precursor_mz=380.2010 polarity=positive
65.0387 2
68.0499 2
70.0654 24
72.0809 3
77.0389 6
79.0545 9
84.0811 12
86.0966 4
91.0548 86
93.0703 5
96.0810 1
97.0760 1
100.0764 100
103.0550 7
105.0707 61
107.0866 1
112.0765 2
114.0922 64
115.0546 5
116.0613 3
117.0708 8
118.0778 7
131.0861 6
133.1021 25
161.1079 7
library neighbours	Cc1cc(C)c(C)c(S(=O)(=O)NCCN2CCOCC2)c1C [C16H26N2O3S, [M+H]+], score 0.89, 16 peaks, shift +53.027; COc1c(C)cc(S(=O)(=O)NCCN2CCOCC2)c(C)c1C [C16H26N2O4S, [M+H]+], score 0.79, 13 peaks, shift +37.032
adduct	[M+H]+
candidate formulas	C19H29N3O3S (+2.0 ppm), C11H25N9O6 (+2.5 ppm), C17H31F2N3S2 (+2.6 ppm), C24H29NOS (-8.6 ppm); 54 CHNOPSFCl formulas within 10 ppm
formula	C19H29N3O3S
precursor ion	C19H30N3O3S+
fragments	133.1021 C10H13+; 114.0922 C6H12NO+; 105.0707 C8H9+; 100.0764 C5H10NO+; 91.0548 C7H7+
diagnostic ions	100.0764 = methylene-morpholinium, 91.0548 = benzyl/tropylium
smiles	CCC(C)c1ccc(S(=O)(=O)N(CCC#N)CCN2CCOCC2)cc1
instrument	Bruker timsTOF Pro 2
collision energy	60 eV
ccs	192.4
